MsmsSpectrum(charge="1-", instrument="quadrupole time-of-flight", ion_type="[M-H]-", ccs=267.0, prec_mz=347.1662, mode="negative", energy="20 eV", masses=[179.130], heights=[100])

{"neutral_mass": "348.1732", "formula": "C16H24N6OS", "fragments": "179.130 C9H15N4-", "rdbe": "8", "smiles": "CCc1nc(C2CCN(C(=O)Nc3ncc(C(C)C)s3)CC2)n[nH]1", "name": "4-(5-ethyl-1H-1,2,4-triazol-3-yl)-N-[5-(propan-2-yl)-1,3-thiazol-2-yl]piperidine-1-carboxamide"}
